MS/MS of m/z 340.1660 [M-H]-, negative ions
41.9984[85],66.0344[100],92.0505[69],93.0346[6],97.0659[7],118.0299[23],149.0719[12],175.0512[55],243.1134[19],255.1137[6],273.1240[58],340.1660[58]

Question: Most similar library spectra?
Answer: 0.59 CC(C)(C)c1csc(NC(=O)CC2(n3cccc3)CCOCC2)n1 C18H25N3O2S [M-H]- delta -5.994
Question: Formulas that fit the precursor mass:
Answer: C16H27ClF3NO (-0.1 ppm), C19H23N3O3 (-1.9 ppm), C13H29Cl2N5O (-4.8 ppm); 21 CHNOPSFCl formulas within 5 ppm
Question: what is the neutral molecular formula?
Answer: C19H23N3O3
Question: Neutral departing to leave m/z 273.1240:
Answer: C4H5N
Question: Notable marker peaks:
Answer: 41.9984 = cyanate
Question: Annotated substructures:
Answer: amide; benzene ring
Question: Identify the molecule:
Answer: N-methyl-3-({[4-(1H-pyrrol-1-yl)tetrahydro-2H-pyran-4-yl]acetyl}amino)benzamide
Question: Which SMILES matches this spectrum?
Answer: CNC(=O)c1cccc(NC(=O)CC2(n3cccc3)CCOCC2)c1
Question: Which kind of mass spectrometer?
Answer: Orbitrap ID-X, MSn scans merged into one pseudo-MS2
Question: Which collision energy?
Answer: merged NCE 20/30/40/60
